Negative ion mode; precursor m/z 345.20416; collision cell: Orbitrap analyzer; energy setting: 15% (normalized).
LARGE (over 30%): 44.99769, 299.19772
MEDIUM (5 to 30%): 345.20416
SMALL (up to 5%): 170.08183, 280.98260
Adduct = [M+HCOO]-
Neutral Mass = 300.2049
Candidate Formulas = C16H24N6 (-1.0 ppm), C18H27F3 (-1.8 ppm), C15H28N2O4 (+3.5 ppm), C13H25FN6O (-4.8 ppm)
Formula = C15H28N2O4
Fragments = 299.19772 C15H27N2O4-
Rdbe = 3
Groups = alcohol; urea; morpholine
Name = N-[2-(4-hydroxyoxan-4-yl)ethyl]-2-(propan-2-yl)morpholine-4-carboxamide
Smiles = CC(C)C1CN(C(=O)NCCC2(O)CCOCC2)CCO1
